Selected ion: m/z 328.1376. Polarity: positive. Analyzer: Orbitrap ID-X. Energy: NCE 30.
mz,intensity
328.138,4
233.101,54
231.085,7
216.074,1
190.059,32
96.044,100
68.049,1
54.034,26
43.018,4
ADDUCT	[M+H]+
NEUTRAL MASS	327.1307
FORMULA	C14H16F3N5O
SMILES	Cc1oncc1CN1CCN(c2nccc(C(F)(F)F)n2)CC1
NAME	2-{4-[(5-methyl-1,2-oxazol-4-yl)methyl]piperazin-1-yl}-4-(trifluoromethyl)pyrimidine
